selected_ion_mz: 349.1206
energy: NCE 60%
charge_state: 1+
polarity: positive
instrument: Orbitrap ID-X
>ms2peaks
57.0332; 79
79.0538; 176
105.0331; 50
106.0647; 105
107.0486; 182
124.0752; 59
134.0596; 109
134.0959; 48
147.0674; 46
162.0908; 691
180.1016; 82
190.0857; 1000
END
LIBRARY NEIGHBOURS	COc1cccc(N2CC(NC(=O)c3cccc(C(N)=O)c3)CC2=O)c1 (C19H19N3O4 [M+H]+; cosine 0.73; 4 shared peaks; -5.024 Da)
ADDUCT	[M+NH4]+
NEUTRAL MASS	331.0878
FORMULA	C17H17NO4S
PRECURSOR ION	C17H21N2O4S+
RDBE	10
GROUPS	ester, amide, ketone, benzene ring, thiophene
NAME	2-oxo-2-(2-thienyl)ethyl 4-methyl-3-(propionylamino)benzoate
SMILES	CCC(=O)Nc1cc(C(=O)OCC(=O)c2cccs2)ccc1C
